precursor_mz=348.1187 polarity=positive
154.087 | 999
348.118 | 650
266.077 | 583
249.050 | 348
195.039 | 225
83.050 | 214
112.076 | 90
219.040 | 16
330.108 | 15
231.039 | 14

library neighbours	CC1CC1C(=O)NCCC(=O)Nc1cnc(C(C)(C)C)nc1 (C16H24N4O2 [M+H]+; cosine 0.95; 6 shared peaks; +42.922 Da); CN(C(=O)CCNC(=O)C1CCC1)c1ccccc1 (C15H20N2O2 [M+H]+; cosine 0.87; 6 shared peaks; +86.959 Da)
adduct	[M+H]+
neutral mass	347.1104
formula	C17H18FN3O2S
fragments	266.077 C12H13FN3OS+, 249.050 C12H10FN2OS+, 154.087 C8H12NO2+
smiles	N(CCC(=O)Nc1scnc1-c1ccc(F)cc1)C(=O)C1CC1C
name	N-[4-(4-fluorophenyl)-1,3-thiazol-5-yl]-3-[(2-methylcyclopropyl)formamido]propanamide
instrument	Bruker timsTOF Pro 2
collision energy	20 eV
ccs	177.9
